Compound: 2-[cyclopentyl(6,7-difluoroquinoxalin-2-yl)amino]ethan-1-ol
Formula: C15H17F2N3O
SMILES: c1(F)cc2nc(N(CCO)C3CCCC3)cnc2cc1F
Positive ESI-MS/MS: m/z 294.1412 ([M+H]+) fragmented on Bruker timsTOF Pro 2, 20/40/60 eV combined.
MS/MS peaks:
HIGH, above 30% of base peak: m/z 165.0264 [C8H3F2N2+], 208.0686 [C10H8F2N3+], 226.0792 [C10H10F2N3O+], 294.1419 [C15H18F2N3O+]
MID, 5-30%: m/z 138.0155, 155.0425, 166.0241, 181.0577, 182.0547 [C8H6F2N3+]
LOW, below 5%: m/z 69.0697 [C5H9+], 88.0182, 128.0311, 154.0440, 167.0366, 168.0492
